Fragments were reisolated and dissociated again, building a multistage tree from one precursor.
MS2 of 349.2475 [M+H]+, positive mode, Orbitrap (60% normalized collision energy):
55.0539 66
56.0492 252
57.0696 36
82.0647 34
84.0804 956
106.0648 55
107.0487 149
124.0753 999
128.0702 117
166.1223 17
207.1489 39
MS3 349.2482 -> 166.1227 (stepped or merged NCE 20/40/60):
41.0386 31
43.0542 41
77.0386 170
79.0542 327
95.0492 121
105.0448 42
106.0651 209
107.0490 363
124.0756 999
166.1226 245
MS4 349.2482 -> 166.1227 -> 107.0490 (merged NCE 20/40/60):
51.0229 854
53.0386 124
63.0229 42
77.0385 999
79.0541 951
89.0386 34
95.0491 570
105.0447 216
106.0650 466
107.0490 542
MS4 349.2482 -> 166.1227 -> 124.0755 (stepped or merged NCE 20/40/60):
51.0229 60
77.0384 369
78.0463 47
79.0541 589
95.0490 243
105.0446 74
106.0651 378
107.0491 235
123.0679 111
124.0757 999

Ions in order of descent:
C20H33N2O3+ -(C10H17NO2)-> C10H16NO+ -(C3H9N)-> C7H7O+
C20H33N2O3+ -(C10H17NO2)-> C10H16NO+ -(C3H6)-> C7H10NO+
Question: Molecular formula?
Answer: C20H32N2O3
Question: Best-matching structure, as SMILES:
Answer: Cc1cc(N)c(OC(C)C)cc1C1CCN(C(=O)OC(C)(C)C)CC1
